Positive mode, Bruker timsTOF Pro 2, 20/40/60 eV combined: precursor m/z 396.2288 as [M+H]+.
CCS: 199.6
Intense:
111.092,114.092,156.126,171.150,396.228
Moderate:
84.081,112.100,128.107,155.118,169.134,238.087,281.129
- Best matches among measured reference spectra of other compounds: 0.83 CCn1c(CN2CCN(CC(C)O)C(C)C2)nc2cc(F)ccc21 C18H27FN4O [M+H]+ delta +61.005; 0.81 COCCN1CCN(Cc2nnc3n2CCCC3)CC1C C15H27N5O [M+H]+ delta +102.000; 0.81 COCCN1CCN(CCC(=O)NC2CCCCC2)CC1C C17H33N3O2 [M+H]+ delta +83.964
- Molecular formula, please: C23H29N3O3
- Note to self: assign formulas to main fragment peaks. 171.150 C9H19N2O+, 156.126 C8H16N2O+, 111.092 C6H11N2+
- List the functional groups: alcohol, methoxy, tertiary amine, benzene ring, piperazine
- Resolved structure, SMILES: COc1ccc2ccccc2c1-c1cc(CN2CCN(CC(C)O)CC2C)on1
